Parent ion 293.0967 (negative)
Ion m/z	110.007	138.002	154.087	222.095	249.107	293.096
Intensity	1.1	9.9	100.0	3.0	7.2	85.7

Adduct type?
[M-H]-
Computed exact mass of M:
294.1038
Formula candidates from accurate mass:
C14H18N2O3S (+0.6 ppm), C22H14O (-1.7 ppm), C12H15FN6S (-7.9 ppm); 39 CHNOPSFCl formulas within 10 ppm
From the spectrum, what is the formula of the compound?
C14H18N2O3S
Assign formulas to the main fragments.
249.107 C13H17N2OS-, 154.087 C8H12NO2-, 138.002 C6H4NOS-
What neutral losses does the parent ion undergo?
CO2 (carbon dioxide) to 249.107
SMILES:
O=C(O)C1C2CCCC2CN1C(=O)CCc1cscn1
Identify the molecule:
2-[3-(1,3-thiazol-4-yl)propanoyl]-octahydrocyclopenta[c]pyrrole-1-carboxylic acid
Which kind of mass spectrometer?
Bruker timsTOF Pro 2
Which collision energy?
20 eV
CCS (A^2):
170.1
